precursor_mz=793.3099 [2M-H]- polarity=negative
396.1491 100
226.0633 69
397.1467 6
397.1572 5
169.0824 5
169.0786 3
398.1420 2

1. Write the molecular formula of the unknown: C20H23N5O2S
2. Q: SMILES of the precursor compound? CCCc1nc(NC(=O)Cc2c(C)nc(-c3cccnc3)[nH]c2=O)sc1CC
3. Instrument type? Bruker timsTOF Pro 2
4. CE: 20/40/60 eV combined
5. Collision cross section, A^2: 270.6
